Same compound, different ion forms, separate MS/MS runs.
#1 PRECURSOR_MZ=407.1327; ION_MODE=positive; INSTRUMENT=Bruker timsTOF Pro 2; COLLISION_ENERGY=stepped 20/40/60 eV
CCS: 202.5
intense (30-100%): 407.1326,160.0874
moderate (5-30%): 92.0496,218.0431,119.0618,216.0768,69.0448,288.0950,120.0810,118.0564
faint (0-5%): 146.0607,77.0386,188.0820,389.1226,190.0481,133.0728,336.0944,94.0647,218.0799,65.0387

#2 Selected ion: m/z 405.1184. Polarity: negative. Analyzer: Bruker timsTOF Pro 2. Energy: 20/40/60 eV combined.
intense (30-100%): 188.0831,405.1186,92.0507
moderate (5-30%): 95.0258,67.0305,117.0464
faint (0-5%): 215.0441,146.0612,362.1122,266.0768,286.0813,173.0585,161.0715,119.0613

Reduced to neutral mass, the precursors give 406.1254 from 407.1327 as [M+H]+, 406.1257 from 405.1184 as [M-H]-.
Question: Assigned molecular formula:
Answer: C19H17F3N4O3
Question: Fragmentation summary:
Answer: from the [M-H]- precursor, 215.0441 C9H6F3N2O-; 188.0831 C10H10N3O-; 146.0612 C9H8NO-; 92.0507 C6H6N-; 67.0305 C3H3N2-
Question: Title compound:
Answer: 5-methyl-6-oxo-1-phenyl-N-[3-(2,2,2-trifluoroethoxy)phenyl]-1,4,5,6-tetrahydro-1,2,4-triazine-3-carboxamide
Question: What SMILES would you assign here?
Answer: CC1NC(C(=O)Nc2cccc(OCC(F)(F)F)c2)=NN(c2ccccc2)C1=O
